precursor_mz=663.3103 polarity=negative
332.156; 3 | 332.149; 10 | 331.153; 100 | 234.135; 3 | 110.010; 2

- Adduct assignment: [2M-H]-
- What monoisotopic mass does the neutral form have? 332.1597
- Give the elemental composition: C15H20N6O3
- Assigned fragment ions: 331.153 C15H19N6O3-
- Substructure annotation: amide
- SMILES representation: CC(NC(=O)Cn1[nH]c(=O)ccc1=O)c1nnc2n1CCCCC2
- MS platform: Bruker timsTOF Pro 2
- Energy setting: 40 eV
- CCS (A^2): 244.2
